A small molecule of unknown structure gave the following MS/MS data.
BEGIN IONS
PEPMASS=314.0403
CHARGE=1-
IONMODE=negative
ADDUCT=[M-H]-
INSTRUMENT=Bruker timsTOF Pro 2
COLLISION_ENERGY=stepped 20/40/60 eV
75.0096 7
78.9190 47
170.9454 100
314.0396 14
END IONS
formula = C13H18BrNO3
smiles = CCC(C)(CO)NC(=O)COc1ccc(Br)cc1
